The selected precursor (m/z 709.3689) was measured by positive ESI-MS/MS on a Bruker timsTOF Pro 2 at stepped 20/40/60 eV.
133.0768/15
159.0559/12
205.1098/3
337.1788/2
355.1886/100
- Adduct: [2M+H]+
- Which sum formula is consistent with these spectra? C18H22N6O2
- Fragment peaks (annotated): 355.1886 C18H23N6O2+; 159.0559 C9H7N2O+; 133.0768 C8H9N2+
- Structure, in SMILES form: n1(C)cnnc1C1CC(O)C(CNC(=O)c2cnc3ccc(C)cn23)C1
